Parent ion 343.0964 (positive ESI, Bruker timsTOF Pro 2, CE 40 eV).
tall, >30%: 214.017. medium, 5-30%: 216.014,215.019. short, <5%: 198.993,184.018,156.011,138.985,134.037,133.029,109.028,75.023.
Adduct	[M+H]+
Formula	C14H18N2O6S
Groups	carboxylic acid; amide; methoxy; sulfonamide; benzene ring; pyrrolidine
Smiles	C1CN(C(=O)c2cc(S(N)(=O)=O)ccc2OC)CC1(C)C(=O)O
Name	1-(2-methoxy-5-sulfamoylbenzoyl)-3-methylpyrrolidine-3-carboxylic acid
